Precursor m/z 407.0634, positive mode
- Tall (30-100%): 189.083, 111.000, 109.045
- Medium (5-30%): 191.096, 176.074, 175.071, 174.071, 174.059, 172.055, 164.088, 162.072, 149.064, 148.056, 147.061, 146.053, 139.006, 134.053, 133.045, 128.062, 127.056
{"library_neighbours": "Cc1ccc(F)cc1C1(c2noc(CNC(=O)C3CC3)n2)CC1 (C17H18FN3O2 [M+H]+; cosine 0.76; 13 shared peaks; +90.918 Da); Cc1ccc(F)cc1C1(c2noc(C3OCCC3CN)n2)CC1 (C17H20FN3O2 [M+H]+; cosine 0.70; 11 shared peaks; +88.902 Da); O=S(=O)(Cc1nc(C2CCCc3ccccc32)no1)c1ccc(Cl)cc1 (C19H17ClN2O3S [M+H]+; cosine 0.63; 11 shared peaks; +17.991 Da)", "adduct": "[M+H]+", "candidate_formulas": "C16H11FN4O8 (+0.1 ppm), C19H16ClFN2O3S (+1.7 ppm), C12H18F3N2O6PS (-3.5 ppm), C10H17Cl2F5N4O3 (-9.0 ppm); 269 CHNOPSFCl formulas within 10 ppm", "formula": "C19H16ClFN2O3S", "precursor_ion": "C19H17ClFN2O3S+", "fragments": "189.083 C11H10FN2+, 111.000 C6H4Cl+, 109.045 C7H6F+", "groups": "sulfone, benzene ring, aryl fluoride, aryl chloride", "smiles": "C1(c2noc(CS(=O)(=O)c3ccc(Cl)cc3)n2)(c2cc(F)ccc2C)CC1", "instrument": "Bruker timsTOF Pro 2", "collision_energy": "60 eV", "ccs": "193.4"}
